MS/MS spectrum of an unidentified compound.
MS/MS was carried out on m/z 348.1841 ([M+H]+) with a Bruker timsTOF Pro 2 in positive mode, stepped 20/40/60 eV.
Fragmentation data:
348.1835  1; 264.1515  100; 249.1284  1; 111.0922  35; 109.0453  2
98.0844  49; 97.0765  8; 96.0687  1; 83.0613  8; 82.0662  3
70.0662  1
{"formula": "C17H22FN5O2", "smiles": "Cc1noc(C2CN(CC(=O)NCc3ccccc3F)CCN2C)n1", "name": "N-[(2-fluorophenyl)methyl]-2-[4-methyl-3-(3-methyl-1,2,4-oxadiazol-5-yl)piperazin-1-yl]acetamide"}
